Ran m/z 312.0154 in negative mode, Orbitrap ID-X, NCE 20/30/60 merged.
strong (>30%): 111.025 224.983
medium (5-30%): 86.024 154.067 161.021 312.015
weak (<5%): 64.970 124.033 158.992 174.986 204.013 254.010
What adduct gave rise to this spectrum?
[M-H]-
Which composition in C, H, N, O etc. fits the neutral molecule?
C10H10F3NO5S
What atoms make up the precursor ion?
C10H9F3NO5S-
SMILES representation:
CN(CC(=O)O)S(=O)(=O)c1cc(F)ccc1OC(F)F
